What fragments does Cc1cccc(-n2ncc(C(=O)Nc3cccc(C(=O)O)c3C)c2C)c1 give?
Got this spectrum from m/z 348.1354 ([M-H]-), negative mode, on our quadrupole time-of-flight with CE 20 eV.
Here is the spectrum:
106.0668 ... 5 <C7H8N-> / 171.0928 ... 100 <C11H11N2-> / 304.1462 ... 56 <C19H18N3O-> / 348.1366 ... 87 <C20H18N3O3->
